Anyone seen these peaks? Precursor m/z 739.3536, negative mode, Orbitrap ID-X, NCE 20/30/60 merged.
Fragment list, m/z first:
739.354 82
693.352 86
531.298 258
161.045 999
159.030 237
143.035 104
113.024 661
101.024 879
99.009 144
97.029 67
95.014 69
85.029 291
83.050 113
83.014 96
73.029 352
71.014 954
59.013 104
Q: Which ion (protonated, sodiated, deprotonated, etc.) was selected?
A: [M+HCOO]-
Q: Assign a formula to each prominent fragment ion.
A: 531.298 C30H43O8-, 161.045 C6H9O5-, 159.030 C6H7O5-, 113.024 C5H5O3-, 101.024 C4H5O3-, 85.029 C4H5O2-, 73.029 C3H5O2-, 71.014 C3H3O2-
Q: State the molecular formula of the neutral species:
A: C36H54O13
Q: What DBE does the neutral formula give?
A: 10
Q: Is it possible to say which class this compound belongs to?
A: Lipids and lipid-like molecules > Steroids and steroid derivatives > Steroid lactones
Q: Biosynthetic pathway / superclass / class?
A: Terpenoids > Steroids
Q: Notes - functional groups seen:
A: lactone; aldehyde; alcohol; methoxy; glycoside; steroid-type tetracycle
Q: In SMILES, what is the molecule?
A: OC12CCC(C3=CC(=O)OC3)C1(C)CCC1C2CCC2CC(OC3CC(OC)C(OC4OC(CO)C(O)C(O)C4O)C(C)O3)CCC21C=O
Q: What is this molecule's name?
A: Boivinide c
